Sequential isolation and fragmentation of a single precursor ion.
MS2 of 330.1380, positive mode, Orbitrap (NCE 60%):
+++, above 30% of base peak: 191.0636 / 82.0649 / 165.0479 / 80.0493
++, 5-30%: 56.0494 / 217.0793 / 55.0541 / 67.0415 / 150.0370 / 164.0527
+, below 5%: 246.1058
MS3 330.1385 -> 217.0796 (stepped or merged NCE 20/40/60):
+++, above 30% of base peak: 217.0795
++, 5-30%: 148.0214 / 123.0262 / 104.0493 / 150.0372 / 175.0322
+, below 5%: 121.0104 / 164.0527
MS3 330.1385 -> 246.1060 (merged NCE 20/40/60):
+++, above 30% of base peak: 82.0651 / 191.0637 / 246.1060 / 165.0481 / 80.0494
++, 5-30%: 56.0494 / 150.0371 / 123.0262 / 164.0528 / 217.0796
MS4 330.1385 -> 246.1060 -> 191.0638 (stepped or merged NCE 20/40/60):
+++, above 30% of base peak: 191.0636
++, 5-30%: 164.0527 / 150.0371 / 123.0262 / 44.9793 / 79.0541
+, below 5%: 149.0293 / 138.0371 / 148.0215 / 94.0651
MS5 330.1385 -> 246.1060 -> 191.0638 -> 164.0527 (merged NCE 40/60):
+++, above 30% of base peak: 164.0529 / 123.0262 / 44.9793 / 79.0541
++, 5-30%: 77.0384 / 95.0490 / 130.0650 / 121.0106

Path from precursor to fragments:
C16H20N5OS+ -(C4H7N3O)-> C12H13N2S+
C16H20N5OS+ -(C3H4N2O)-> C13H16N3S+ -(C3H5N)-> C10H11N2S+ -(CHN)-> C9H10NS+
Question: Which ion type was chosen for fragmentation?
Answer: [M+H]+
Question: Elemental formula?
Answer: C16H19N5OS
Question: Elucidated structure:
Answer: Cc1nnc(CN2CCN(c3nc4c(C)cccc4s3)CC2)o1
Question: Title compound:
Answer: 4-methyl-2-{4-[(5-methyl-1,3,4-oxadiazol-2-yl)methyl]piperazin-1-yl}-1,3-benzothiazole
